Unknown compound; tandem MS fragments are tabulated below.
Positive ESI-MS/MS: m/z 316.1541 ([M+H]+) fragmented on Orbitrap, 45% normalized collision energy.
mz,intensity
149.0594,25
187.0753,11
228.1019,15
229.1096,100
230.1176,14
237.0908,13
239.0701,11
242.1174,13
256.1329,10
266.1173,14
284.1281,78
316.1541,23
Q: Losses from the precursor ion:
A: CH4O (methanol) to 284.1281
Q: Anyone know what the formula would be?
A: C18H21NO4
Q: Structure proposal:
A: c12cc3c(cc1C1C(O)C(OC)=CC14CCCN4CC2)OCO3
Q: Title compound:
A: Cephalotaxine
Q: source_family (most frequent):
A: Taxaceae
